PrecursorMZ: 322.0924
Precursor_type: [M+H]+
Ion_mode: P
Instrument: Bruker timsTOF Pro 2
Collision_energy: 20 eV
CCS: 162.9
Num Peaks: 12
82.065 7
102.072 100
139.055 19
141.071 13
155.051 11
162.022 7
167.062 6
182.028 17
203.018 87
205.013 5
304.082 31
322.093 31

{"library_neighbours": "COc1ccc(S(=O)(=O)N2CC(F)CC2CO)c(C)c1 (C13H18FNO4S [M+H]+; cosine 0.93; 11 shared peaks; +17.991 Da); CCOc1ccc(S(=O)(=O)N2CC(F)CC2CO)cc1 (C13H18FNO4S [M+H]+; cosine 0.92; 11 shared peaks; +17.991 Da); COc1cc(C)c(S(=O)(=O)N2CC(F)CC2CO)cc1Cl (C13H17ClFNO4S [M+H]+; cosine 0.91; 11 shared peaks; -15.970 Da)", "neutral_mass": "321.0846", "formula": "C13H17F2NO4S", "neutral_losses": "H2O (water) to 304.082", "groups": "alcohol; methoxy; sulfonamide; benzene ring; pyrrolidine; aryl fluoride", "smiles": "COc1ccc(S(=O)(=O)N2CC(F)CC2CO)c(C)c1F"}
